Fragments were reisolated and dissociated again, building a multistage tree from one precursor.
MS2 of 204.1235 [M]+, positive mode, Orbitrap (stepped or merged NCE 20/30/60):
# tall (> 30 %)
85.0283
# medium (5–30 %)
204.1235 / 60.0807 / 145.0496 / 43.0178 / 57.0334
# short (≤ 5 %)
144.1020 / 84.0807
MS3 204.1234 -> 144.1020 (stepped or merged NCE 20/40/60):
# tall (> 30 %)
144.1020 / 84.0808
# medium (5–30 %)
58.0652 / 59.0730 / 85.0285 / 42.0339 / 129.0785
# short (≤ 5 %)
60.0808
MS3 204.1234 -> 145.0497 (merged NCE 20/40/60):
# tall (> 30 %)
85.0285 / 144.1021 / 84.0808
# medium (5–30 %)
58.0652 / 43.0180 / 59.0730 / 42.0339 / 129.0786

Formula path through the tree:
C9H18NO4+ -(C2H4O2)-> C7H14NO2+
C9H18NO4+ -(C3H9N)-> C6H9O4+
Neutral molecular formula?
C9H18NO4+
Which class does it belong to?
Fatty acid esters
Name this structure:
Acetyl-L-carnitine
Structure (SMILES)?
C[N+](C)(C)CC(CC(=O)O)OC(C)=O
